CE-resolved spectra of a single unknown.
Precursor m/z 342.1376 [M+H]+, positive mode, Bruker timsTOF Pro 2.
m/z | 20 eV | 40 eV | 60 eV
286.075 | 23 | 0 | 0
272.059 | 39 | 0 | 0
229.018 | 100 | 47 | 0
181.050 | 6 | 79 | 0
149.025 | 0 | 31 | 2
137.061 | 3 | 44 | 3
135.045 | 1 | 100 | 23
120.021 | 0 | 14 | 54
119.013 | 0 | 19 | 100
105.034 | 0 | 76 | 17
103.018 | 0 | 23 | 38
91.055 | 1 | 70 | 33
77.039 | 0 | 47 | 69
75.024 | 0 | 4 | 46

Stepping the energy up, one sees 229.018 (C9H9O5S+) lose its lead to 119.013 (C7H3O2+).
Elemental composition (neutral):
C16H23NO5S
Enter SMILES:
COC(=O)c1ccc(S(=O)(=O)N(C)C(C)C2(C)CC2)c(OC)c1
